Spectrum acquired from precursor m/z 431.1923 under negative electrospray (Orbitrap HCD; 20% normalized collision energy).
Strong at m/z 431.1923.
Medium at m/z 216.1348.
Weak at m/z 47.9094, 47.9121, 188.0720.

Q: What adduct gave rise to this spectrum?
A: [M-H]-
Q: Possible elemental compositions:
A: C16H32Cl2F2N6O (+3.0 ppm), C21H28N4O6 (-3.0 ppm), C17H29F5N4OS (+3.1 ppm), C17H24N10O4 (+3.2 ppm); 67 CHNOPSFCl formulas within 5 ppm
Q: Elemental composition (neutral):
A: C21H28N4O6
Q: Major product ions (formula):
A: 216.1348 C9H18N3O3-
Q: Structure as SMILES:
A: Cc1c(CC(=O)NCCCCC(NC(=O)C(C)N)C(=O)O)c(=O)oc2cc(N)ccc12
Q: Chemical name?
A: D-Ala-Lys-AMCA
